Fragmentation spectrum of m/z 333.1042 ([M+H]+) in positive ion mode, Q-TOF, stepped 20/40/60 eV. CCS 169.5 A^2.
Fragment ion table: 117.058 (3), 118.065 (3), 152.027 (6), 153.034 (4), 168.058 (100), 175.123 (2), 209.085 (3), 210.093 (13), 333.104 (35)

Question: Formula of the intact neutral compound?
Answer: C14H21ClN2O3S
Question: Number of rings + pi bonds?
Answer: 5
Question: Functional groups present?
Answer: methoxy, aniline nitrogen, sulfonamide, benzene ring, piperazine, aryl chloride
Question: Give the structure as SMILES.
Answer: COCCS(=O)(=O)N1CCN(c2c(C)cccc2Cl)CC1
